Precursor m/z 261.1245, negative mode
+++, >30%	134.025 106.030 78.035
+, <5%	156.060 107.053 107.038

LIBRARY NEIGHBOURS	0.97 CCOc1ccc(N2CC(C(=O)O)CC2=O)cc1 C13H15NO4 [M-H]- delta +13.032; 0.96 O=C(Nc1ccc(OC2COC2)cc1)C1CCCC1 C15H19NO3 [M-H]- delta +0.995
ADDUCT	[M-H]-
FORMULA	C14H18N2O3
PRECURSOR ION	C14H17N2O3-
SMILES	NC(=O)COc1ccc(NC(=O)C2CCCC2)cc1
INSTRUMENT	Bruker timsTOF Pro 2
COLLISION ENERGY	60 eV
CCS	170.1
